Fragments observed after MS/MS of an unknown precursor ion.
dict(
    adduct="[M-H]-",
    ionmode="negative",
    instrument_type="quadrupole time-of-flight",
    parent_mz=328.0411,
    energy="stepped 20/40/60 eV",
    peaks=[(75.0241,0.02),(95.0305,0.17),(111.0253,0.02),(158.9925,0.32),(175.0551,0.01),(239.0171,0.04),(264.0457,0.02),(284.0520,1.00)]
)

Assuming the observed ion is [M-H]-, M is 328.0411 + 1.0073 = 329.0484 Da.
Taking C12H12FN3O5S from the 87 candidates at 10 ppm (+0.6 ppm error, RDBE 8).
Interpreting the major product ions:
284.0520 C11H11FN3O3S-, loss of carbon dioxide (CO2)
158.9925 C6H4FO2S-, loss of C6H7N3O3
95.0305 C6H4F-, loss of C6H7N3O5S
Structure: O=C(O)c1ccc(S(=O)(=O)Nc2cnn(CCO)c2)cc1F (C12H12FN3O5S).
